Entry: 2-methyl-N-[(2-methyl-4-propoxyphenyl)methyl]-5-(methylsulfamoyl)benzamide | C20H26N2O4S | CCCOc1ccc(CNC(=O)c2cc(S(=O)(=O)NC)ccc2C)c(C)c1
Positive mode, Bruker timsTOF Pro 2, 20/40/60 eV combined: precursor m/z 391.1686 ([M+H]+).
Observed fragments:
77.0386 110
91.0551 43
119.0481 21
120.0821 21
121.0653 999
163.1130 618
164.1100 22
212.0405 27
Collision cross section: 206.9
